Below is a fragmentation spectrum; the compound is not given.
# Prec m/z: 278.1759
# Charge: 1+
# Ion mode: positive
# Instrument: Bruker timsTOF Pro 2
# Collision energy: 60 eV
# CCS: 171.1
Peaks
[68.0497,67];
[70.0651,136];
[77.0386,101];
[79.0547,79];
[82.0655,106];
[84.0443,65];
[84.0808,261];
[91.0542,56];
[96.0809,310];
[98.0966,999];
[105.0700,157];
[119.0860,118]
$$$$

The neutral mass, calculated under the [M+H]+ assumption, is 278.1759 - 1.0073 = 277.1686 Da.
With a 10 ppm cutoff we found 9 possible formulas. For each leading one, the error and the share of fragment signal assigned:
C9H23N7OS +0.5 ppm, 82%
C16H23NO3 +3.0 ppm, 100%
C14H20FN5 -6.0 ppm, 97%
Fragment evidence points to C16H23NO3; deviation +3.0 ppm, 6 rings plus double bonds.
Reading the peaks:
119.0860 C9H11+, loss of C7H13NO3
105.0700 C8H9+, loss of C8H15NO3
98.0966 C6H12N+, loss of C10H12O3
96.0809 C6H10N+, loss of C10H14O3
84.0808 C5H10N+, loss of C11H14O3; tetrahydropyridinium (piperidine type)
82.0655 C5H8N+, loss of C11H16O3
79.0547 C6H7+, loss of C10H17NO3
77.0386 C6H5+, loss of C10H19NO3; phenyl
70.0651 C4H8N+, loss of C12H16O3
Assign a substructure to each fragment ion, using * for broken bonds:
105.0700 *c1cc(C)ccc1C
98.0966 *CN1CCC(*)CC1
96.0809 *CN1CCC(*)CC1
84.0808 *C1CCN(*)CC1
Output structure c1c(C)ccc(C)c1OC1CCN(CCC(=O)O)CC1, formula C16H23NO3.
